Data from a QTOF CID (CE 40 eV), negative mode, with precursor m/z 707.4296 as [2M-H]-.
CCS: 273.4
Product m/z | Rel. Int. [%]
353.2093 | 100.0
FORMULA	C19H26N6O
PRECURSOR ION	C38H51N12O2-
FRAGMENTS	353.2093 C19H25N6O-
RDBE	10
SMILES	c1(C)ncc(C(=O)N2CC(c3nc(C(C)C)n[nH]3)C(C3CC3)C2)c(C)n1
